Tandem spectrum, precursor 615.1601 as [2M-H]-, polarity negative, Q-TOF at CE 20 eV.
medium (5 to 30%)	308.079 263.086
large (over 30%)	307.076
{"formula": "C14H16N2O4S", "rdbe": "8", "groups": "carboxylic acid, nitrile, sulfonamide, benzene ring, piperidine", "name": "1-(4-cyano-3-methylbenzenesulfonyl)piperidine-3-carboxylic acid", "smiles": "N#Cc1ccc(S(=O)(=O)N2CCCC(C(=O)O)C2)cc1C"}
